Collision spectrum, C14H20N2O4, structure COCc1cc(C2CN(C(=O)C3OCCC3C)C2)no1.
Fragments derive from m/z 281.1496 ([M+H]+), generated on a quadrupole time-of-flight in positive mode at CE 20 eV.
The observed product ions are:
strong (>30%): 169.098 85.065 281.150
medium (5-30%): 253.156
weak (<5%): 140.072
CCS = 166.2
